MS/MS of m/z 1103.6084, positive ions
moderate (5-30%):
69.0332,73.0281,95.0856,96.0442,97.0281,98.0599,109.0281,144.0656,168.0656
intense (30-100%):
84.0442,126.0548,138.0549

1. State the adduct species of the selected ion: [M+NH4]+
2. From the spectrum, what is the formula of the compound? C54H87NO21
3. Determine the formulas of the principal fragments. 98.0599 C5H8NO+, 97.0281 C5H5O2+, 96.0442 C5H6NO+, 84.0442 C4H6NO+, 73.0281 C3H5O2+, 69.0332 C4H5O+
4. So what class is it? Terpene glycosides
5. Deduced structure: C1(CO)OC(OC(=O)C23CCC(C)(C)CC2C2=CCC4C5(C)CCC(OC6OC(COC7OCC(O)C(O)C7OC7OCC(O)C(O)C7O)C(O)C(O)C6NC(C)=O)C(C)(C)C5CCC4(C)C2(C)CC3)C(O)C(O)C1O
6. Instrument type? Orbitrap ID-X
7. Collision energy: NCE 60%
